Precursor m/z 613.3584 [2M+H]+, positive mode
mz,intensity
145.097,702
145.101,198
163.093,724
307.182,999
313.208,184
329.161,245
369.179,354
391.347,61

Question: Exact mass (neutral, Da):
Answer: 306.1744
Question: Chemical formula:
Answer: C17H23FN2O2
Question: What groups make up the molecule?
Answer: urea; benzene ring; aryl fluoride
Question: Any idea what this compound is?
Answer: 3-[1-(4-fluorophenyl)cyclopentyl]-1-[(oxolan-3-yl)methyl]urea
Question: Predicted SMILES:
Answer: O=C(NCC1CCOC1)NC1(c2ccc(F)cc2)CCCC1
Question: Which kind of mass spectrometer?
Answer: Bruker timsTOF Pro 2
Question: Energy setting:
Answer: 40 eV
Question: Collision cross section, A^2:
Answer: 236.8
